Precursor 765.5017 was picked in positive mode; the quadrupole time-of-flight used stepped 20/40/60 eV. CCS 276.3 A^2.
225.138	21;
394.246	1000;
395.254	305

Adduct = [2M+Na]+
Formula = C22H33N3O2
Precursor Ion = C44H66N6NaO4+
Fragments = 394.246 C22H33N3NaO2+
Smiles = COC1CCC(CNC(=O)N2CC3CCN(Cc4ccccc4)C3C2)CC1
Name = rac-(3aR,6aR)-1-benzyl-N-[(4-methoxycyclohexyl)methyl]-octahydropyrrolo[3,4-b]pyrrole-5-carboxamide
